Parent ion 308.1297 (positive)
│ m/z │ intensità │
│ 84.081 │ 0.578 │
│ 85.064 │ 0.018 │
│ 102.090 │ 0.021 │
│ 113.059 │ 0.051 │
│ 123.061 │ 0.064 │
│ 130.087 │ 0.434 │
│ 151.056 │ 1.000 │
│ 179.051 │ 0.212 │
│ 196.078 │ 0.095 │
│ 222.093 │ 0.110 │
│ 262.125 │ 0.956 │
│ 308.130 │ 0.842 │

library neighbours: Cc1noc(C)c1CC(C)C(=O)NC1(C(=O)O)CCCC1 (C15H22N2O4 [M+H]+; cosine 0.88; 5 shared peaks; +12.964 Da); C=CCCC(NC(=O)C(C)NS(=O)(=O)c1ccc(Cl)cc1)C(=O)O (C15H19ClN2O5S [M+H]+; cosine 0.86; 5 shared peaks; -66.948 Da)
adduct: [M+H]+
formula: C16H18FNO4
smiles: O=C(NC(CC1CC1)C(=O)O)C1COc2cc(F)ccc2C1
name: 3-cyclopropyl-2-[(7-fluoro-3,4-dihydro-2H-1-benzopyran-3-yl)formamido]propanoic acid
instrument: Bruker timsTOF Pro 2
collision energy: 20 eV
ccs: 167.8
